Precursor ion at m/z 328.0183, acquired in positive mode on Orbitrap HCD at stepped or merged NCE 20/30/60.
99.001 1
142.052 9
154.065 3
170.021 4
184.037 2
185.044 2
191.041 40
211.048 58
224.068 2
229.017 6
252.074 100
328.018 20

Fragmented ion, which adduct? [M+H]+. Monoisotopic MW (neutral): 327.0112. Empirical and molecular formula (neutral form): C13H8F3N3S2. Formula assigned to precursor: C13H9F3N3S2+. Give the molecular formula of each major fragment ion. 229.017 C10H6F3NS+. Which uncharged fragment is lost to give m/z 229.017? C3H3N2S. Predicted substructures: benzene ring; pyridine; trifluoromethyl. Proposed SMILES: S(c1nnc(C)s1)c1ccnc2cc(C(F)(F)F)ccc12.
